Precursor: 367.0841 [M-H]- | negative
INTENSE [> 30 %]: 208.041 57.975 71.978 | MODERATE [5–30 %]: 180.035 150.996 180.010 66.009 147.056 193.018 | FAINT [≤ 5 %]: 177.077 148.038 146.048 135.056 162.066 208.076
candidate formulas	C14H17F4N2O3P (+0.2 ppm), C20H20Cl2F2 (+1.0 ppm), C16H15F3N4OS (-1.3 ppm), C11H18FN4O7P (+4.5 ppm), C12H19Cl2FN6O2 (-4.6 ppm); 70 CHNOPSFCl formulas within 5 ppm
formula	C16H15F3N4OS
smiles	c1c(CSc2n[nH]c3nc(=O)cc(CCC)n23)cccc1C(F)(F)F
instrument	Orbitrap ID-X
collision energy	NCE 60%
